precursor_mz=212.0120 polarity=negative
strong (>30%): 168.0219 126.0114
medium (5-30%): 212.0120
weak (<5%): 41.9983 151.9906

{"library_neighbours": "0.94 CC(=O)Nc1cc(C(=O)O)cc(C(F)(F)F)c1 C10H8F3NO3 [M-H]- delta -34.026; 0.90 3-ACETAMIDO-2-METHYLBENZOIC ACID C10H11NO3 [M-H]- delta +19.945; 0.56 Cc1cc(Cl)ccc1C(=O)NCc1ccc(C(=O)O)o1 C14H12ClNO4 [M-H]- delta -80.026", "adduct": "[M-H]-", "formula": "C9H8ClNO3", "smiles": "CC(=O)Nc1ccc(Cl)c(C(=O)O)c1", "name": "5-acetamido-2-chlorobenzoic acid", "instrument": "Orbitrap ID-X, MSn scans merged into one pseudo-MS2", "collision_energy": "NCE 15/20/40/60 merged"}
